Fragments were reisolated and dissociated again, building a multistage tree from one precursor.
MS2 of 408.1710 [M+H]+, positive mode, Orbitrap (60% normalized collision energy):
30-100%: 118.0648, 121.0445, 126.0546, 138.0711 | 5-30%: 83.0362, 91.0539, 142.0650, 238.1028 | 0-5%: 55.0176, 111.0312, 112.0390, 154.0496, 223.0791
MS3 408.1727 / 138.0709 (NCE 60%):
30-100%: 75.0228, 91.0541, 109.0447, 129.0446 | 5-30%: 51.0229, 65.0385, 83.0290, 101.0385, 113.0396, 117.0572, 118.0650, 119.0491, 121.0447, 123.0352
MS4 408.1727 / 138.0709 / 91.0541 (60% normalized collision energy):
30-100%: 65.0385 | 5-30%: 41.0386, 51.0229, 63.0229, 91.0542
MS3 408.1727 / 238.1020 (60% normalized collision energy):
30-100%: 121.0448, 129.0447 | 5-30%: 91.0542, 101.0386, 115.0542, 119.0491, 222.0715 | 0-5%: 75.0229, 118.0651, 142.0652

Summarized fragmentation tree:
C23H23FN3O3+, minus C15H14N2O3 gives C8H9FN+, minus CH2FN gives C7H7+
C23H23FN3O3+, minus C7H10N2O3 gives C16H13FN+
Predicted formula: C23H22FN3O3. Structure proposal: COc1cc(CCC(=O)NCC(c2ccc(F)cc2)c2c[nH]c3ccccc23)on1.
